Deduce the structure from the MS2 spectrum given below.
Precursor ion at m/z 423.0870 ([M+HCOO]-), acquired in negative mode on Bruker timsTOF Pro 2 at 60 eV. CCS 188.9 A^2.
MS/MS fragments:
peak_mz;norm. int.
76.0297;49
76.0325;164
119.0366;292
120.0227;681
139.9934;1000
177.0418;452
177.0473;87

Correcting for [M+HCOO]-, the parent compound comes out at 423.0870 - 44.9982 = 378.0888 Da.
Even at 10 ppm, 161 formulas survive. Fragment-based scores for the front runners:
C15H12F2N6O4 0.0 ppm, 100%
C17H18N2O6S +0.6 ppm, 100%
C13H15ClN10S -0.6 ppm, 100%
C10H18N8O4S2 -1.2 ppm, 100%
Same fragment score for C17H18N2O6S and C15H12F2N6O4; reported formula C17H18N2O6S (error +0.6 ppm, RDBE 10).
Product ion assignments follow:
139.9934 C6H4O2S-, loss of C12H15N2O6
120.0227 C7H4O2-, loss of C11H15N2O6S
76.0325 C6H4-, loss of C12H15N2O8S
Substructure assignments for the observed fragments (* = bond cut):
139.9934 *c1ccc(S(*)(=O)=O)cc1
120.0227 *OC(=O)c1ccc(*)cc1
Formula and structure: C17H18N2O6S; c1cc(S(=O)(=O)N(C)c2ccccc2OC)ccc1C(=O)OCC(N)=O
Exact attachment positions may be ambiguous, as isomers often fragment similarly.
